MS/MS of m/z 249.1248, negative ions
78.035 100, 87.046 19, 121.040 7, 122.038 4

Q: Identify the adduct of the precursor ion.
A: [M-H]-
Q: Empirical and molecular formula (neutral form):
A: C13H18N2O3
Q: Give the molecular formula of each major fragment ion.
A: 121.040 C6H5N2O-, 87.046 C4H7O2-, 78.035 C5H4N-
Q: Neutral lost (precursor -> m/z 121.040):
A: C7H12O2
Q: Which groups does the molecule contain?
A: carboxylic acid; amide; pyridine
Q: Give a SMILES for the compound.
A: CC(C)(NC(=O)c1cccnc1)C(C)(C)C(=O)O
Q: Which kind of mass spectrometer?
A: Bruker timsTOF Pro 2
Q: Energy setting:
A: 60 eV
Q: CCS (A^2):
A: 159.1
